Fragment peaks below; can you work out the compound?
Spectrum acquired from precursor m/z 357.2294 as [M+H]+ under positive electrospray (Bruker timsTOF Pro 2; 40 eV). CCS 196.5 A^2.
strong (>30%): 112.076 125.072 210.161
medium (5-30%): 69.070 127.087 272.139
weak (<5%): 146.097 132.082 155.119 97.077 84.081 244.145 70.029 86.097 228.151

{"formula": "C20H28N4O2", "smiles": "O=C(N1CCCCC1)N1CCN(CC(=O)N2CCc3ccccc32)CC1"}
